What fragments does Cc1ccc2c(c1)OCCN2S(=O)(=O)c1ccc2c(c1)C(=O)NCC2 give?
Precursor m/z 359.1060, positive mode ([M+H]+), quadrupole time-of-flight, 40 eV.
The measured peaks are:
148.076 999 C9H10NO+
120.081 564 C8H10N+
147.069 162 C9H9NO+
133.053 128 C8H7NO+
121.065 62 C8H9O+
93.071 61 C7H9+
107.050 53 C7H7O+
212.039 48 C9H10NO3S+
91.055 45 C7H7+
162.971 43 C7HNO2S+
77.039 42 C6H5+
Ion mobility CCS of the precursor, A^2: 174.9
